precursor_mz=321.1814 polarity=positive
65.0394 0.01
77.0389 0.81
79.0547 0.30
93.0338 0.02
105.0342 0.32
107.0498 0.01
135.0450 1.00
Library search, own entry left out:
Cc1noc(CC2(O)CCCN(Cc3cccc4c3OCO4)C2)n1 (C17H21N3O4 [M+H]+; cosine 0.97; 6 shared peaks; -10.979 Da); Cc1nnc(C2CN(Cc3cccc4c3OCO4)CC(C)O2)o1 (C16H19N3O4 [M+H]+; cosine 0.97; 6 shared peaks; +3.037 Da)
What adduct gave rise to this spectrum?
[M+H]+
Chemical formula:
C17H24N2O4
What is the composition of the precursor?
C17H25N2O4+
What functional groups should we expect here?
amide; tertiary amine; benzene ring
What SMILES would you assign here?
CCN(CC(=O)NCC1CCCO1)Cc1cccc2c1OCO2
Which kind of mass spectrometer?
Bruker timsTOF Pro 2
Energy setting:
60 eV
CCS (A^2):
176.0
